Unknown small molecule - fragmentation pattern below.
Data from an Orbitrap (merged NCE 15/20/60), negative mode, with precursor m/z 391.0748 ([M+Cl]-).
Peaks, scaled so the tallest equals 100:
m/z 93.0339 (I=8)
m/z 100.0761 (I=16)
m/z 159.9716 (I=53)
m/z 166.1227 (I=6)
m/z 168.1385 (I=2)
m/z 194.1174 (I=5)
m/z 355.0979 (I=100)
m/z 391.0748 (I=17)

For [M+Cl]- the neutral molecule weighs 391.0748 - 34.9694 = 356.1054.
Accurate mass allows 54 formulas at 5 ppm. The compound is C17H22Cl2N2O2 (-1.2 ppm, 7 rings plus double bonds).
Annotated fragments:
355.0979 C17H21Cl2N2O2-, loss of hydrogen chloride (ClH)
166.1227 C10H16NO-, loss of C7H6Cl3NO
159.9716 C6H4Cl2N-, loss of C11H18ClNO2
100.0761 C5H10NO-, loss of C12H12Cl3NO
93.0339 C6H5O-, loss of C11H17Cl3N2O
Here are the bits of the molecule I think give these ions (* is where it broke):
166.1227 *C1CCN(C(=O)C(C)(C)C)CC1
159.9716 *Nc1ccc(Cl)c(Cl)c1
100.0761 *N(*)C(=O)C(C)(C)C
The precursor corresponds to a C17H22Cl2N2O2 species with structure CC(C)(C)C(=O)N1CCC(C(=O)Nc2ccc(Cl)c(Cl)c2)CC1.
